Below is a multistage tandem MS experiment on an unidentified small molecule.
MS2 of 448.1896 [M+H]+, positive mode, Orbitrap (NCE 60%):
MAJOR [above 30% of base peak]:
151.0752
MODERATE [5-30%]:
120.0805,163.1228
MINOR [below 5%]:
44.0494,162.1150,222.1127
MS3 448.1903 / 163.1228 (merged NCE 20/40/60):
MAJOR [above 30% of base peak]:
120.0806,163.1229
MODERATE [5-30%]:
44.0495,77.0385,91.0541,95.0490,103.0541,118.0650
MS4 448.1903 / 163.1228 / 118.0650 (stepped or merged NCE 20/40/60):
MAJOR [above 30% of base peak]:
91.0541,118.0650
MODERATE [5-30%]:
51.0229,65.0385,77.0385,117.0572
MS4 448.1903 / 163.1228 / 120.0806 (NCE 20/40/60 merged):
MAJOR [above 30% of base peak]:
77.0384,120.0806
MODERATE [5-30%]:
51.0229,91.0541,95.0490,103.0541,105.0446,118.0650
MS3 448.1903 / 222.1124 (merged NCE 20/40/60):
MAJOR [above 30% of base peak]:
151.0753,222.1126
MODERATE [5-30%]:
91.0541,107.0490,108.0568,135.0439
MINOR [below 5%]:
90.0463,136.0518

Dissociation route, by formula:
C22H30N3O5S+, minus C12H15NO5S gives C10H15N2+, minus C2H7N gives C8H8N+
C22H30N3O5S+, minus C12H15NO5S gives C10H15N2+, minus C2H5N gives C8H10N+
C22H30N3O5S+, minus C10H14N2O2S gives C12H16NO3+
- Deduce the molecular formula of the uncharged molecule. C22H29N3O5S
- Candidate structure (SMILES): COc1ccc(CC(=O)NCCS(=O)(=O)N2CCN(c3ccccc3)CC2)cc1OC
